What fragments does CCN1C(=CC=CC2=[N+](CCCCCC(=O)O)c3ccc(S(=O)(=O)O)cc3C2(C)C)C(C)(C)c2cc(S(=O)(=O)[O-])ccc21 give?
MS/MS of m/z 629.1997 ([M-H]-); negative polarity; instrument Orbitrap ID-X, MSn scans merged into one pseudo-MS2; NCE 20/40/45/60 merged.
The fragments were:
Dominant (over 30%): [260.038 [C13H10NO3S-] 261.046 276.069 [C14H14NO3S-] 629.198 [C31H37N2O8S2-]]
Intermediate (5 to 30%): [79.957 [O3S-] 196.076 222.022 [C10H8NO3S-] 223.030 236.038 [C11H10NO3S-] 237.046 250.053 [C12H12NO3S-] 262.053 [C13H12NO3S-] 352.121 362.105 499.099 [C24H23N2O6S2-] 519.194 [C29H31N2O5S-] 599.151 [C29H31N2O8S2-]]
Minor (up to 5%): [266.085 [C13H16NO3S-] 350.105 419.142]
